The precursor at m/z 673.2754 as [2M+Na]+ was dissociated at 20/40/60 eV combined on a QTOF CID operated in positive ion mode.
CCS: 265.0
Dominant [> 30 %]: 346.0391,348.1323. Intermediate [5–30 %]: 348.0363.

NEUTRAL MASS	325.1426
FORMULA	C18H19N3O3
